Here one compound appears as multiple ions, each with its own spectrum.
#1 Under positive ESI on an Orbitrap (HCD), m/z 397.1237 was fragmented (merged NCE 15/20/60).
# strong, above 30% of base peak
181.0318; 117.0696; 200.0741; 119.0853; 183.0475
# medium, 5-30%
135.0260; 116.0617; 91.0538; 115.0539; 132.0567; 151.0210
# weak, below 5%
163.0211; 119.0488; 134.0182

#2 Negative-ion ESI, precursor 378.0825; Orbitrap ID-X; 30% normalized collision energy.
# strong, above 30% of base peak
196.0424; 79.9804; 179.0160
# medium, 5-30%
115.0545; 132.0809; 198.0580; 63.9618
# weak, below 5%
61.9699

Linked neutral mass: 379.0899 from 397.1237 as [M+NH4]+, 379.0898 from 378.0825 as [M-H]-
Formula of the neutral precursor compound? C18H21NO4S2. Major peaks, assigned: from the [M-H]- precursor, 196.0424 C9H10NO2S-; 179.0160 C9H7O2S-; 132.0809 C9H10N-; 115.0545 C9H7-; 79.9804 H2NO2S-. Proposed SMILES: Cc1ccc(CCS(=O)(=O)NC2CS(=O)(=O)Cc3ccccc32)cc1.
